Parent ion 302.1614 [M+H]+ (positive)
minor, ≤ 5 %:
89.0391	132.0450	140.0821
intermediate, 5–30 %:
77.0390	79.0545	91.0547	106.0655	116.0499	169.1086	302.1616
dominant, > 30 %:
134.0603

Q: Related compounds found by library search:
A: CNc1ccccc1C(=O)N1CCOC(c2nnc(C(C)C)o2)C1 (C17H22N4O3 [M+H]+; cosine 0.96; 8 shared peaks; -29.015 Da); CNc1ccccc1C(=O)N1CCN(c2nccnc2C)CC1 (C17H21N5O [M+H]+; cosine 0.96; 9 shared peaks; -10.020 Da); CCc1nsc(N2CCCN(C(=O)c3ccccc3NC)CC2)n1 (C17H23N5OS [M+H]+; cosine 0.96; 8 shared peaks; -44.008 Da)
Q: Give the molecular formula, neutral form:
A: C15H19N5O2
Q: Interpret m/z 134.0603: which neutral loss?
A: C7H12N4O
Q: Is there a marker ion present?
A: 77.0390 = phenyl
Q: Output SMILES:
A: O=C(c1ccccc1NC)N1CCCC(c2nc(=O)[nH][nH]2)C1
Q: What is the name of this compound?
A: 5-{1-[2-(methylamino)benzoyl]piperidin-3-yl}-2,3-dihydro-1H-1,2,4-triazol-3-one
Q: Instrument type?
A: Bruker timsTOF Pro 2
Q: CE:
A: stepped 20/40/60 eV
Q: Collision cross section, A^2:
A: 162.4
